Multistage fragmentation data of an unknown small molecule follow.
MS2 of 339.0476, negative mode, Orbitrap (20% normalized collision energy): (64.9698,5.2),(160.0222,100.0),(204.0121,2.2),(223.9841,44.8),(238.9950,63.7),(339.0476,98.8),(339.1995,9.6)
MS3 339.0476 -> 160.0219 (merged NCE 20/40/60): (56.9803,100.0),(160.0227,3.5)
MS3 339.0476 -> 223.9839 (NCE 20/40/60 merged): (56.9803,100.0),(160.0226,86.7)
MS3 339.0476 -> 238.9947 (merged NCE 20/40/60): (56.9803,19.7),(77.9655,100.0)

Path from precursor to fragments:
C14H15N2O4S2- -(C5H9NO4S)-> C9H6NS-
C14H15N2O4S2- -(C5H9NO2)-> C9H6NO2S2-
C14H15N2O4S2- -(C5H8O2)-> C9H7N2O2S2-
Ionized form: [M-H]-
Composition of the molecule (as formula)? C14H16N2O4S2
SMILES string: CC(C)C(NS(=O)(=O)c1cnc(-c2ccccc2)s1)C(=O)O
